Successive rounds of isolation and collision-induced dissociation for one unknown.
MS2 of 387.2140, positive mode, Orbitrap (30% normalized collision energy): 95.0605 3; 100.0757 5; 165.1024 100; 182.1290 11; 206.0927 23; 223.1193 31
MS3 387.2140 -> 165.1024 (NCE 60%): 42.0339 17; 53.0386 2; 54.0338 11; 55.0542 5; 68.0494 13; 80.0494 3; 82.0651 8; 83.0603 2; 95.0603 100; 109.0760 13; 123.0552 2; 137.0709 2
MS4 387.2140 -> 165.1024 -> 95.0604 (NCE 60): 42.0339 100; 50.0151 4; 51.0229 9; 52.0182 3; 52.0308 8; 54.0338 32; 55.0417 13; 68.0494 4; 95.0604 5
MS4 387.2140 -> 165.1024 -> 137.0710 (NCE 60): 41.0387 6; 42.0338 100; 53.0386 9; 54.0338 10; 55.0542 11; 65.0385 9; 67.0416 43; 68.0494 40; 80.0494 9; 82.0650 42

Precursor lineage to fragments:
C19H27N6O3+ -(C10H14N4O2)-> C9H13N2O+ -(C4H6O)-> C5H7N2+
C19H27N6O3+ -(C10H14N4O2)-> C9H13N2O+ -(C2H4)-> C7H9N2O+
Ionized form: [M+H]+
State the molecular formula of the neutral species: C19H26N6O3
Elucidated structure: C1CCOC(c2cnn(C)c2)C1NC(=O)Nc1ccc(N2CCOCC2)nc1
